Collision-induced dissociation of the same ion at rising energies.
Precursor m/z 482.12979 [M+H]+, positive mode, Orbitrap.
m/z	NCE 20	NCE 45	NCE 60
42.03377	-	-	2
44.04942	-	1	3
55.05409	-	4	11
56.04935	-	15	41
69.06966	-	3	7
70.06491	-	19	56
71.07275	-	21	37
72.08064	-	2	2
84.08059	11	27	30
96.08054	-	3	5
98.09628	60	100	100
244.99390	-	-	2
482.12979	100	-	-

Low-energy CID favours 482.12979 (C25H25ClN3O3S+), whereas high-energy CID favours 98.09628 (C6H12N+).
{"fragments": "98.09628 C6H12N+, 84.08059 C5H10N+, 71.07275 C4H9N+, 70.06491 C4H8N+, 56.04935 C3H6N+, 55.05409 C4H7+", "formula": "C25H24ClN3O3S", "smiles": "COc1cc(-n2cnc3cc(-c4ccc(Cl)cc4)sc3c2=O)ccc1OCCN1CCCC1"}
